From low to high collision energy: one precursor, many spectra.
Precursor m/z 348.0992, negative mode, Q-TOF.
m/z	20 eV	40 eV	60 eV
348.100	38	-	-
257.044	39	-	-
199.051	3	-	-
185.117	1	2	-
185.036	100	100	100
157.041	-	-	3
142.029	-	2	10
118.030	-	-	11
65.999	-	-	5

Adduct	[M-H]-
Formula	C19H15N3O4
Smiles	O=C(Cn1cnc2c(oc3ccccc32)c1=O)NOCc1ccccc1
Name	N-(benzyloxy)-2-{6-oxo-8-oxa-3,5-diazatricyclo[7.4.0.0,2,7]trideca-1(9),2(7),3,10,12-pentaen-5-yl}acetamide
